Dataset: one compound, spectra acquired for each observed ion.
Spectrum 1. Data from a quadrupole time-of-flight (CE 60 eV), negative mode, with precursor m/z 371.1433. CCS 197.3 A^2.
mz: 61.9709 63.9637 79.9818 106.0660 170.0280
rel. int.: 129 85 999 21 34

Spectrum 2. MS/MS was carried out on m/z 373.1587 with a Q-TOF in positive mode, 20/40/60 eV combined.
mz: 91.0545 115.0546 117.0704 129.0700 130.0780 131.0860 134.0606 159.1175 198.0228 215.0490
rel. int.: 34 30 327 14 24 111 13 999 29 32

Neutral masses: 372.1506 from 371.1433 as [M-H]-; 372.1514 from 373.1587 as [M+H]+.
{"formula": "C20H24N2O3S", "fragments": "from the [M+H]+ precursor, 159.1175 C12H15+; 131.0860 C10H11+; 117.0704 C9H9+; 115.0546 C9H7+; 91.0545 C7H7+", "smiles": "Cc1ccc(S(N)(=O)=O)cc1C(=O)NC(C)c1ccc2c(c1)CCCC2"}
